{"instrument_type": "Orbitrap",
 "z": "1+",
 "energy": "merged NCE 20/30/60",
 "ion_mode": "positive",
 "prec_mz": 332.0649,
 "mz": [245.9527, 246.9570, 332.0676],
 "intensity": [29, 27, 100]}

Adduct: [M+Na]+
Neutral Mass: 309.0759
Formula: C11H14F3N3O2S
